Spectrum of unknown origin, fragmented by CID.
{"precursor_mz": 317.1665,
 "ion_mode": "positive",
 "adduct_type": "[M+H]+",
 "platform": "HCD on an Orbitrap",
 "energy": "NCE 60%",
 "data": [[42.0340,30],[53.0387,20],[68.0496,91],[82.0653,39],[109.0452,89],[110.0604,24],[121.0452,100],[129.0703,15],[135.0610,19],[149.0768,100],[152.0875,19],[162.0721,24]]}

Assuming [M+H]+, what neutral mass results? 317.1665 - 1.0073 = 316.1592 Da.
With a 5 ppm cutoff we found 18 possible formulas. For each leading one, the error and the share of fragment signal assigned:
C11H21FN8S -0.5 ppm, 96%
C18H21FN2O2 +1.6 ppm, 100%
C15H22F2N2O3 -2.0 ppm, 93%
C8H19F3N8O2 +2.9 ppm, 63%
C13H22ClFN6 +4.3 ppm, 89%
m/z 110.0604 fits C18H21FN2O2 (as C6H8NO+) and rules out C11H21FN8S.
Assigned: C18H21FN2O2; ppm error +1.6; rings + double bonds 9.
Product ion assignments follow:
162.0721 C10H9FN+, loss of C8H13NO2
149.0768 C10H10F+, loss of C8H12N2O2
121.0452 C8H6F+, loss of C10H16N2O2
110.0604 C6H8NO+, loss of C12H14FNO
109.0452 C7H6F+, loss of C11H16N2O2; fluorobenzyl
82.0653 C5H8N+, loss of C13H14FNO2
68.0496 C4H6N+, loss of C14H16FNO2
53.0387 C4H5+, loss of C14H17FN2O2
42.0340 C2H4N+, loss of C16H18FNO2
The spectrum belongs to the C18H21FN2O2 compound Cc1noc(C)c1CN(C)C(=O)C1(c2cccc(F)c2)CCC1.
